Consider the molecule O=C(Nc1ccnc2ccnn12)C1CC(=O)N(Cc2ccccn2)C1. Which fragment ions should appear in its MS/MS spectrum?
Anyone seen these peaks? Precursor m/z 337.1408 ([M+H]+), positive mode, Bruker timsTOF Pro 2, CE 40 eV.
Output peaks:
92.050 <0.593> [C6H6N+]; 108.056 <0.028>; 109.076 <0.066> [C6H9N2+]; 121.076 <0.491> [C7H9N2+]; 135.067 <1.000> [C6H7N4+]; 147.092 <0.093> [C9H11N2+]; 157.076 <0.031> [C10H9N2+]; 175.087 <0.116> [C10H11N2O+]; 185.071 <0.065> [C11H9N2O+]; 201.076 <0.023> [C10H9N4O+]; 203.082 <0.391> [C11H11N2O2+]; 229.072 <0.064> [C11H9N4O2+]
CCS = 181.9
